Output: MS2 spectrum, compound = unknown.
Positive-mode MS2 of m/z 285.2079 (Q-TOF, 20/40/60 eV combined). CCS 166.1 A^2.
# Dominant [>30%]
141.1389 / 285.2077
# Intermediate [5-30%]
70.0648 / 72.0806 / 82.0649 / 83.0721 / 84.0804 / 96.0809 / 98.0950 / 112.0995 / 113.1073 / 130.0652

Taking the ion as [M+H]+, the neutral mass is 285.2079 - 1.0073 = 284.2006 Da.
Candidates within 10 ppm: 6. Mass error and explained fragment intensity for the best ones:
C17H24N4 +1.9 ppm, 81%
C14H25FN4O -2.2 ppm, 72%
C7H22F2N10 +3.3 ppm, 31%
C16H29ClN2 -4.6 ppm, 72%
C11H26F2N4O2 -6.2 ppm, 5%
We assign C17H24N4, which fits the MS/MS peaks best (+1.9 ppm; RDBE = 8).
Can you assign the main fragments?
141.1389 C8H17N2+, loss of C9H8N2
130.0652 C9H8N+, loss of C8H17N3
113.1073 C6H13N2+, loss of C11H12N2
112.0995 C6H12N2+, loss of C11H13N2
98.0950 C6H12N+, loss of C11H13N3
96.0809 C6H10N+, loss of C11H15N3
84.0804 C5H10N+, loss of C12H15N3
72.0806 C4H10N+, loss of C13H15N3
70.0648 C4H8N+, loss of C13H17N3
Fragment-to-structure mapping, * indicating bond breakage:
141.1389 *C(C)C1CN(C)CCN1C
130.0652 *c1ccnc2ccccc12
113.1073 *C1CN(C)CCN1C
112.0995 *C1CN(C)CCN1C
Candidate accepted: CC(Nc1ccnc2ccccc12)C1CN(C)CCN1C, C17H24N4.
